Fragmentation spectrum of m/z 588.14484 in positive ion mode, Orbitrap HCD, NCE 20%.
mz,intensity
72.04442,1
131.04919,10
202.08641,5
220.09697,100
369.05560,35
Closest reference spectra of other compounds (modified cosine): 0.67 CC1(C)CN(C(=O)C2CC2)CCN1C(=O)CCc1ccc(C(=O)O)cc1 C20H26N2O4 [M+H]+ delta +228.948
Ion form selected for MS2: [M+H]+
What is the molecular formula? C32H27Cl2N3O4
DBE: 20
Chemical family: Pyrazoles
Suggested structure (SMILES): COc1ccc2cc(-c3cc(-c4cc(Cl)cc(Cl)c4)nn3C(C)c3ccc(C(=O)NCCC(=O)O)cc3)ccc2c1
